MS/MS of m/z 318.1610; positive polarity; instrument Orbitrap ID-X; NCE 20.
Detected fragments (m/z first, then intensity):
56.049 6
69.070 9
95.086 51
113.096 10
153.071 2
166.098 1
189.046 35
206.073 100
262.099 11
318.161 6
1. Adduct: [M+H]+
2. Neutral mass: 317.1540
3. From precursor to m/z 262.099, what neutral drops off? C4H8
4. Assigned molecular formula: C17H20FN3O2
5. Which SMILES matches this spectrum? c1c(C(=O)NC2CCOC(C)(C)C2)cnn1-c1ccccc1F
